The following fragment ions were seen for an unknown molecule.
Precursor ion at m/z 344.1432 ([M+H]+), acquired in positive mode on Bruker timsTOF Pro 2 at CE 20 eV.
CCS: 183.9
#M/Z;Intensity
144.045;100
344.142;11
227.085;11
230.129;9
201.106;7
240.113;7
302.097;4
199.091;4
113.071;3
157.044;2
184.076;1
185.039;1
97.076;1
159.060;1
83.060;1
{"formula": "C18H21N3O2S", "groups": "amide, thioether, benzene ring, indole, piperazine", "smiles": "C=CCSCC(=O)N1CCN(C(=O)c2cc3ccccc3[nH]2)CC1"}
